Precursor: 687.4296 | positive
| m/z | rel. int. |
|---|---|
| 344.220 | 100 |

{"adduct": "[2M+H]+", "formula": "C17H25N7O", "fragments": "344.220 C17H26N7O+", "instrument": "Bruker timsTOF Pro 2", "collision_energy": "40 eV", "ccs": "258.9"}
